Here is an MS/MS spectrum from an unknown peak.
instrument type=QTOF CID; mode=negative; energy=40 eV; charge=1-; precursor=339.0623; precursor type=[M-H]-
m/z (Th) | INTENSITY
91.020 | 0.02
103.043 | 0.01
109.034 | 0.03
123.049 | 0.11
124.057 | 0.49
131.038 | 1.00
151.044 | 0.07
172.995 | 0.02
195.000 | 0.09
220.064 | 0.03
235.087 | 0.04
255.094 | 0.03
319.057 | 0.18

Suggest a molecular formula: C15H14F2N2O3S. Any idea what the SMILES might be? c1cc(C)cc(NS(=O)(=O)c2ccc(F)c(NC(C)=O)c2)c1F. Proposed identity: N-{2-fluoro-5-[(2-fluoro-5-methylphenyl)sulfamoyl]phenyl}acetamide.
